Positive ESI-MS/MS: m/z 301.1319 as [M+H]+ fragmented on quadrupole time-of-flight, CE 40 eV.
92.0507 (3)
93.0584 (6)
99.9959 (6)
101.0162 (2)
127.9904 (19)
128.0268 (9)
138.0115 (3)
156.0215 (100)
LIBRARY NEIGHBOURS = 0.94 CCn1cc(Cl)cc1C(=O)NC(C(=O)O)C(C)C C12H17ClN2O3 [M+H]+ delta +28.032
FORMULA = C14H21ClN2O3
FRAGMENTS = 156.0215 C7H7ClNO+; 128.0268 C6H7ClN+; 127.9904 C5H3ClNO+
SMILES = CCn1cc(Cl)cc1C(=O)N(CC(=O)O)CC(C)(C)C
